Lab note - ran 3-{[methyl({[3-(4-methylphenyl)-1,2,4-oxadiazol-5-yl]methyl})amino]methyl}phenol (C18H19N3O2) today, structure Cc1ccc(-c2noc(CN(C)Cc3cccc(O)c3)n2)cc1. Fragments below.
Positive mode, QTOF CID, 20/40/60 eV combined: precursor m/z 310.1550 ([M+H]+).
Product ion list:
mz 77.0387 intens 130 (C6H5+) / mz 79.0543 intens 51 (C6H7+) / mz 107.0495 intens 999 (C7H7O+) / mz 150.0917 intens 544 (C9H12NO+)
